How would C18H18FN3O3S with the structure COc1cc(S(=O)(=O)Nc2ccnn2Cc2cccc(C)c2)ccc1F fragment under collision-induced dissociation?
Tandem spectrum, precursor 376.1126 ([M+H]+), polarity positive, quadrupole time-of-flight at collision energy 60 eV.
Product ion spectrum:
77.039 = 0.23 (C6H5+)
79.054 = 0.21 (C6H7+)
103.055 = 0.16 (C8H7+)
105.070 = 1.00 (C8H9+)
CCS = 188.2
